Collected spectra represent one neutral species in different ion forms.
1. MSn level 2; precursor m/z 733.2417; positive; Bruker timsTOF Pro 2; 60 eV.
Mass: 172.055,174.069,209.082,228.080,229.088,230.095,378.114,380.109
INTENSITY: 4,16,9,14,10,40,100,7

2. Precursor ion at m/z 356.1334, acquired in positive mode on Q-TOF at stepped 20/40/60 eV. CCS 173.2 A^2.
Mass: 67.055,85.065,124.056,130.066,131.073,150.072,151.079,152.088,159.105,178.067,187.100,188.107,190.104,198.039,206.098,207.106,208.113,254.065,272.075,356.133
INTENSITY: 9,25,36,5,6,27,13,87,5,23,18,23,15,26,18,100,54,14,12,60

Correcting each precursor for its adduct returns 355.1262 from 733.2417 as [2M+Na]+, 355.1261 from 356.1334 as [M+H]+.
- Which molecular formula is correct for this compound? C17H22FNO4S
- Formula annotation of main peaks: from the [M+H]+ precursor, 208.113 C12H15FNO+, 198.039 C9H9FNOS+, 152.088 C9H11FN+, 150.072 C9H9FN+, 124.056 C7H7FN+
- Structural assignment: CC(C(=O)N1CCCc2cccc(F)c21)S(=O)(=O)C1CCOCC1
